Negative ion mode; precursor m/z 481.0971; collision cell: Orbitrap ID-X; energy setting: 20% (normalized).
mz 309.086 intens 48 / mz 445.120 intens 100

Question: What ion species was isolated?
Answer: [M+Cl]-
Question: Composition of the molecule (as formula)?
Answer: C25H19FN2O5
Question: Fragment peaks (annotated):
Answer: 445.120 C25H18FN2O5-
Question: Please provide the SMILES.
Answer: C(=O)(Cc1ccc(F)cc1)Nc1c(C(=O)Nc2ccc3c(c2)OCCO3)oc2ccccc12
